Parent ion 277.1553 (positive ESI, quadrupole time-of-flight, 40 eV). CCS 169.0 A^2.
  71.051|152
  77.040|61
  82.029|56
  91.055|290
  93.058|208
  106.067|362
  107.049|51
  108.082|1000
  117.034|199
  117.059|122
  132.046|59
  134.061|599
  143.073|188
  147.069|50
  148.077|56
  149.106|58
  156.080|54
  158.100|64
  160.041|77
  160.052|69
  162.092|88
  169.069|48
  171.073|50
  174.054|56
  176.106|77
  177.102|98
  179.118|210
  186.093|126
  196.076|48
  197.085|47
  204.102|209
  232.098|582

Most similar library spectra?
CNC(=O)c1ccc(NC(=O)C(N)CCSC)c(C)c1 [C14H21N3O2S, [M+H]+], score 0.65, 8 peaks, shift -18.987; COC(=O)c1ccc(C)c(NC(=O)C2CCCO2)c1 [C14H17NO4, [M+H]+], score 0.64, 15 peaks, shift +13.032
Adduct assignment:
[M+H]+
Neutral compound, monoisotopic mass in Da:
276.1474
MolecularFormula:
C15H20N2O3
Precursor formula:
C15H21N2O3+
Write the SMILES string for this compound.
CCNC(=O)c1ccc(C)c(NC(=O)C2CCCO2)c1
Which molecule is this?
(2R)-N-[5-(ethylcarbamoyl)-2-methylphenyl]oxolane-2-carboxamide
